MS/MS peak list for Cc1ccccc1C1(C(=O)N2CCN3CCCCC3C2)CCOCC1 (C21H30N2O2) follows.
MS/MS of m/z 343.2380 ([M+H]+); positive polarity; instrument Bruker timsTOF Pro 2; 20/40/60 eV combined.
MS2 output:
strong (>30%): 175.112 [C12H15O+] 343.239 [C21H31N2O2+]
medium (5-30%): 91.055 [C7H7+] 105.070 [C8H9+] 115.055 [C9H7+] 117.070 [C9H9+] 119.086 [C9H11+] 131.086 [C10H11+] 142.078 [C11H10+] 145.102 [C11H13+] 157.102 [C12H13+]
weak (<5%): 83.050 [C5H7O+] 129.070 [C10H9+] 141.139 [C8H17N2+]
